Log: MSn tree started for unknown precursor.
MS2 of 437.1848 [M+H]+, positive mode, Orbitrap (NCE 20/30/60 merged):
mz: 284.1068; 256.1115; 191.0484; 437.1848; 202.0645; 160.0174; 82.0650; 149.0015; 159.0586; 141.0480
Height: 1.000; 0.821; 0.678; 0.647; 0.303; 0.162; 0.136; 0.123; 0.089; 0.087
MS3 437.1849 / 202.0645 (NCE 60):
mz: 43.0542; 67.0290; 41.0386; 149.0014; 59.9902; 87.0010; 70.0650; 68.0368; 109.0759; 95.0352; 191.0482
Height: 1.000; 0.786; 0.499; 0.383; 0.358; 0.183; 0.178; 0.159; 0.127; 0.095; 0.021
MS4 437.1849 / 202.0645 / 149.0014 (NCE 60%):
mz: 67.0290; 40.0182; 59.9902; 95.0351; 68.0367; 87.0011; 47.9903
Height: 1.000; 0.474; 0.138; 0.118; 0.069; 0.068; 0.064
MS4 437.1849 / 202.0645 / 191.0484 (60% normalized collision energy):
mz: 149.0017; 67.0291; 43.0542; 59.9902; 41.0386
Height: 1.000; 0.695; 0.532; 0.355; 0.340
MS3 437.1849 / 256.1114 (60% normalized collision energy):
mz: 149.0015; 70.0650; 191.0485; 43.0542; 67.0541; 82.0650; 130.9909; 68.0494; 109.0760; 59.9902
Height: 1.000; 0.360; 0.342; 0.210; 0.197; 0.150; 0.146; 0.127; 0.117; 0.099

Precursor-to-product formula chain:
C20H29N4O5S+, minus C13H17NO3 gives C7H12N3O2S+
C20H29N4O5S+, minus C9H11NO3 gives C11H18N3O2S+
Q: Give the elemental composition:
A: C20H28N4O5S
Q: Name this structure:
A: N-(3,5-DIMETHOXYPHENYL)-1-{[1-(PROPAN-2-YL)-1H-IMIDAZOL-4-YL]SULFONYL}PIPERIDINE-4-CARBOXAMIDE
Q: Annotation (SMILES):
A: COc1cc(NC(=O)C2CCN(S(=O)(=O)c3cn(C(C)C)cn3)CC2)cc(OC)c1
